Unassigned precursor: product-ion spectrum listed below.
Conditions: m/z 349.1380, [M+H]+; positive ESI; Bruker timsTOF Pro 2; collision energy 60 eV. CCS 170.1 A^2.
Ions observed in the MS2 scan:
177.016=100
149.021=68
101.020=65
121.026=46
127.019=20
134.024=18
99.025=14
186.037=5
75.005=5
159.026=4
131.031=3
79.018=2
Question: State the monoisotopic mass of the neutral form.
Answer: 348.1297
Question: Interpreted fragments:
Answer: 177.016 C7H4F3O2+, 159.026 C7H5F2O2+, 149.021 C6H4F3O+, 134.024 C7H4NO2+, 121.026 C5H4F3+
Question: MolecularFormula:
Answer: C15H19F3N2O4
Question: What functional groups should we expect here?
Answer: amide; carbamate; piperidine; furan; trifluoromethyl
Question: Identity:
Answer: 1-[5-methyl-2-(trifluoromethyl)furan-3-carbonyl]piperidin-3-yl N,N-dimethylcarbamate
Question: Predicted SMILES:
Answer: O=C(c1cc(C)oc1C(F)(F)F)N1CCCC(OC(=O)N(C)C)C1
